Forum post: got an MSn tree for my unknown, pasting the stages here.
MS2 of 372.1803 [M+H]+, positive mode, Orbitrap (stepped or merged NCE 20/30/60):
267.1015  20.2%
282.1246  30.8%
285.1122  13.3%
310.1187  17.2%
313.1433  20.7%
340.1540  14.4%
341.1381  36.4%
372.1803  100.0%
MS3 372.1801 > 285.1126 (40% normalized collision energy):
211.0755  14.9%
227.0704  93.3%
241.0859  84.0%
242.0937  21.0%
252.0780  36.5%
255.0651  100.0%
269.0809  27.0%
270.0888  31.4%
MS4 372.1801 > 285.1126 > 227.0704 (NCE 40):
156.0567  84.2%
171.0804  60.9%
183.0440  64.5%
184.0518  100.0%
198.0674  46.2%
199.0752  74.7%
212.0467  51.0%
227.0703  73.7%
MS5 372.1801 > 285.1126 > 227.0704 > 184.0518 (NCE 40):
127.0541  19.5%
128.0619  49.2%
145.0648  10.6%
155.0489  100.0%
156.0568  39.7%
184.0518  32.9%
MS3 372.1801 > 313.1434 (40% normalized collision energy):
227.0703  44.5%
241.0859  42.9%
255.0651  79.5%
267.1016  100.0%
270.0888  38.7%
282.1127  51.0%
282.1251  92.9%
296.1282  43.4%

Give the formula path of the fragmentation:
C21H26NO5+ -(C4H9NO)-> C17H17O4+ -(C3H6O)-> C14H11O3+ -(C2H3O)-> C12H8O2+
C21H26NO5+ -(C2H5NO)-> C19H21O4+
formula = C21H25NO5
class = Tropones
smiles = CNC1CCc2cc(OC)c(OC)c(OC)c2-c2ccc(OC)c(=O)cc21
name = Demecolcine
reported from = Colchicum autumnale, Colchicum robustum, Colchicum speciosum and 13 more
